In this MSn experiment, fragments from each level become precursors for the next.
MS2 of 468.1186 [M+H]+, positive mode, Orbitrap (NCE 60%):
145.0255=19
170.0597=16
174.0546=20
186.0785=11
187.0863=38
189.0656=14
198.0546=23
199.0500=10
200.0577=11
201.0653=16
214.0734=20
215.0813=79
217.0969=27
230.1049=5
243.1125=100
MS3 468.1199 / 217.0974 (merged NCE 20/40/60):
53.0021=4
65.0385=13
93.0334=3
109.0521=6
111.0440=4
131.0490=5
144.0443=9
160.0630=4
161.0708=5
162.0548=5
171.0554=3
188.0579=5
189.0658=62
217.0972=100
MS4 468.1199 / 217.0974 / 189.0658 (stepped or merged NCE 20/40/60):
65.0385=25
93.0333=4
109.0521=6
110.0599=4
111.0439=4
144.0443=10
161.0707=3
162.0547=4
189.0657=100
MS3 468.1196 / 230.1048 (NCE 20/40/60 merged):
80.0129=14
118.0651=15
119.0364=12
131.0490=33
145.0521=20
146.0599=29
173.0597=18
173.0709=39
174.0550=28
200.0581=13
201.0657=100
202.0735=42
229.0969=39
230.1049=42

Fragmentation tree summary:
C21H21F3N3O4S+, minus C9H8F3NO2S gives C12H13N2O2+, minus C2H4 gives C10H9N2O2+
C21H21F3N3O4S+, minus C8H7F3NO2S gives C13H14N2O2+
Formula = C21H20F3N3O4S
Smiles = CCOc1ccc(-c2ccc(=O)n(CCNS(=O)(=O)c3ccccc3C(F)(F)F)n2)cc1
